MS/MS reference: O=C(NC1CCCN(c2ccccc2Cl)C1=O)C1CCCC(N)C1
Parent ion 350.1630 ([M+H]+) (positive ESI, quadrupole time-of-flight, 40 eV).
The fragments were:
LARGE (over 30%) at m/z 70.065 [C4H8N+]	180.058 [C10H11ClN+].
MEDIUM (5 to 30%) at m/z 81.070 [C6H9+]	83.086 [C6H11+]	126.092 [C7H12NO+]	207.069 [C11H12ClN2+]	225.080 [C11H14ClN2O+].
SMALL (up to 5%) at m/z 79.054 [C6H7+]	98.097 [C6H12N+]	108.082 [C7H10N+]	109.065 [C7H9O+]	140.027 [C7H7ClN+]	208.052 [C11H11ClNO+].
Collision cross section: 180.5
